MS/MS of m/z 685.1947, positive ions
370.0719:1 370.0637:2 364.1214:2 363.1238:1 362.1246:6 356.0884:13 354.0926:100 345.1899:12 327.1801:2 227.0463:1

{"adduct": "[2M+Na]+", "neutral_mass": "331.1024", "formula": "C13H21N3O3S2", "precursor_ion": "C26H42N6NaO6S4+", "smiles": "c1(CNC(=O)NC2CCCN(S(C)(=O)=O)C2)sccc1C", "instrument": "Bruker timsTOF Pro 2", "collision_energy": "20/40/60 eV combined", "ccs": "248.8"}
